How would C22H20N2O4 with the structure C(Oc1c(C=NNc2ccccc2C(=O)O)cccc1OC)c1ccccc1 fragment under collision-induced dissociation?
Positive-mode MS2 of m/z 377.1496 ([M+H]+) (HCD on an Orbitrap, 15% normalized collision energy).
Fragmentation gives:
91.0540: 935 [C7H7+], 138.0548: 555 [C7H8NO2+], 197.1071: 401 [C13H13N2+], 227.1060: 1000, 228.1019: 381 [C14H14NO2+], 286.0947: 399 [C15H14N2O4+], 359.1386: 773 [C22H19N2O3+], 377.1496: 948 [C22H21N2O4+]
